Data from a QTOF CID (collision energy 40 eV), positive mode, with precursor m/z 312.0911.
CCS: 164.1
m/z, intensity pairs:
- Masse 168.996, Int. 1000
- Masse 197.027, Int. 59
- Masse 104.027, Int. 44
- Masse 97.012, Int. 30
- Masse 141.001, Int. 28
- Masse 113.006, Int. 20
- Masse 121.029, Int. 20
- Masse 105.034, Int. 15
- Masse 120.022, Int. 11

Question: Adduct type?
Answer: [M+H]+
Question: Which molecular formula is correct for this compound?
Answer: C14H17NO5S
Question: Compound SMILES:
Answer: CCS(=O)(=O)c1ccccc1C(=O)N1CCC(C(=O)O)C1
